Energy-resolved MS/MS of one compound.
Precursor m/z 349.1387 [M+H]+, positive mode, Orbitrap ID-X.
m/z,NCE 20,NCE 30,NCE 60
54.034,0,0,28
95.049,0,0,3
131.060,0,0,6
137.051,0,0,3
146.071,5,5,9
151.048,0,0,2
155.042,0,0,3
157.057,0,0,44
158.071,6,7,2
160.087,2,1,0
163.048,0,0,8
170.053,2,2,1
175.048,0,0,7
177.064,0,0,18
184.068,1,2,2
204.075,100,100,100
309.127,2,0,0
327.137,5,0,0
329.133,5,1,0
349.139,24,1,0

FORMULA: C16H15F3N6
SMILES: FC(F)(F)c1cc2n(n1)CCN(Cc1nncn1-c1ccccc1)C2
